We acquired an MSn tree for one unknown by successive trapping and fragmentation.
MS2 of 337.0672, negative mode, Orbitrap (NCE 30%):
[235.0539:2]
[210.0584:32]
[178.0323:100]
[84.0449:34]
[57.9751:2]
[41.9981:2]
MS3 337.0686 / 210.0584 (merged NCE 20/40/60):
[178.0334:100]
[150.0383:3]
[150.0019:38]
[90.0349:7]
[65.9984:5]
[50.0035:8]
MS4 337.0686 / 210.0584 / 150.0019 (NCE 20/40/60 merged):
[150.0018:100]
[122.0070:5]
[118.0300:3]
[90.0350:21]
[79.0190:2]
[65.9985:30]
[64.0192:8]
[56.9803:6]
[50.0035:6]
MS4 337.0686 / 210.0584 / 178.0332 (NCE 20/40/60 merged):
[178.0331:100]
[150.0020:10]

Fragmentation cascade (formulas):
C15H17N2O3S2-, minus C5H5NOS gives C10H12NO2S-, minus C3H8O gives C7H4NOS-
C15H17N2O3S2-, minus C5H5NOS gives C10H12NO2S-, minus CH4O gives C9H8NOS-
Q: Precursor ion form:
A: [M-H]-
Q: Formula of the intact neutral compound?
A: C15H18N2O3S2
Q: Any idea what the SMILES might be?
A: N(C(=O)C1CC1)C(=S)Nc1sc2c(c1C(=O)OC)CCCC2
Q: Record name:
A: methyl 2-{[(cyclopropylcarbonyl)carbamothioyl]amino}-4,5,6,7-tetrahydro-1-benzothiophene-3-carboxylate
